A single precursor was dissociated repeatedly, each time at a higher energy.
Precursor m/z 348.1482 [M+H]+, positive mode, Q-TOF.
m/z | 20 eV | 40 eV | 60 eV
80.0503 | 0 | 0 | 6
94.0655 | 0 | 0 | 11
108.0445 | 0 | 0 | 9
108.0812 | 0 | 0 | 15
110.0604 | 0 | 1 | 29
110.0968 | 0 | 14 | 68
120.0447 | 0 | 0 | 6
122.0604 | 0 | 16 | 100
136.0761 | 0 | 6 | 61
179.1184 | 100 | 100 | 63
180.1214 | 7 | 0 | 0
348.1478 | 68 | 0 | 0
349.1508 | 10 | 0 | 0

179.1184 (C10H15N2O+) rules the low-energy spectrum, and 122.0604 (C7H8NO+) rules the high-energy one.
fragments	179.1184 C10H15N2O+; 136.0761 C8H10NO+; 122.0604 C7H8NO+; 110.0968 C7H12N+; 110.0604 C6H8NO+; 108.0812 C7H10N+; 94.0655 C6H8N+
formula	C18H22ClN3O2
smiles	Cc1cc(Cl)ccc1NC(=O)C(C)N1CCC(c2ncco2)CC1
